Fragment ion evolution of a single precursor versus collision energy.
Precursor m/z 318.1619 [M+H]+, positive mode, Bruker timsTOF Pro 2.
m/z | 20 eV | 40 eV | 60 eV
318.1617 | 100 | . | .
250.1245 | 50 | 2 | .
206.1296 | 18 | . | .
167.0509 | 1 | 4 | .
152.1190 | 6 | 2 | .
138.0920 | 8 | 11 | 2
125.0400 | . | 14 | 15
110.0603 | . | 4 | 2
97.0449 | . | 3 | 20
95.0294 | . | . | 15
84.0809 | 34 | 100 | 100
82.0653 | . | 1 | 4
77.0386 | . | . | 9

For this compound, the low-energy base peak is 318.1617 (C17H21FN3O2+) and the high-energy base peak is 84.0809 (C5H10N+).
- Main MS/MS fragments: 250.1245 C14H17FNO2+, 125.0400 C7H6FO+, 97.0449 C6H6F+, 95.0294 C6H4F+, 84.0809 C5H10N+
- Write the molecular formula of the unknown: C17H20FN3O2
- Annotation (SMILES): O=C(CCOc1ccccc1F)N1CCCC(n2cccn2)C1
